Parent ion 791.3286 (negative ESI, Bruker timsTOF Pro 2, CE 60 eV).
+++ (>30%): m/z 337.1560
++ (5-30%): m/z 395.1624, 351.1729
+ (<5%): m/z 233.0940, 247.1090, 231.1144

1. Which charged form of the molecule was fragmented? [2M-H]-
2. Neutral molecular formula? C22H24N2O5
3. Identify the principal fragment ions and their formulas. 395.1624 C22H23N2O5-, 351.1729 C21H23N2O3-, 337.1560 C20H21N2O3-
4. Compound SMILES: Cc1ccc(CN2C(=O)CCC2C(=O)NCc2cccc(OCC(=O)O)c2)cc1
